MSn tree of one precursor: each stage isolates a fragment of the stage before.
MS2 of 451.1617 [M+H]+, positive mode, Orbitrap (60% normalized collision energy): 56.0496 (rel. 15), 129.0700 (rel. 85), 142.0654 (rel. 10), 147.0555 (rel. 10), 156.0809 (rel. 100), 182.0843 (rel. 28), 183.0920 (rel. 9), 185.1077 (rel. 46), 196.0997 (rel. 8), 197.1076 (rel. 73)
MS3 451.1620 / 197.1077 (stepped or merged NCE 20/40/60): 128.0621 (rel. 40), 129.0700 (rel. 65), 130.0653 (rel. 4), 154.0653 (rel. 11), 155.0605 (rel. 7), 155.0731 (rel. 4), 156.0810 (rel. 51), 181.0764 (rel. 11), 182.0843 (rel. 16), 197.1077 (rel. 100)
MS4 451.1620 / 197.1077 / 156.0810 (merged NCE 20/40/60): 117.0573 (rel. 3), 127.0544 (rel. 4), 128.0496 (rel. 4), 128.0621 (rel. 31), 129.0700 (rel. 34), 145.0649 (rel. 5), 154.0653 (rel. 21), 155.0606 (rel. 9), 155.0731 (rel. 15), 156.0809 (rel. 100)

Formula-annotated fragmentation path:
C23H23N4O6+, minus C10H10N2O6 gives C13H13N2+, minus C2H3N gives C11H10N+
Molecular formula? C23H22N4O6
Class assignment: Benzodiazines
Which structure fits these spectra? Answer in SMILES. CC1(C)C(=O)N2c3ccccc3C(O)(CC(C(=O)O)n3cnc4ccccc4c3=O)C2N1O
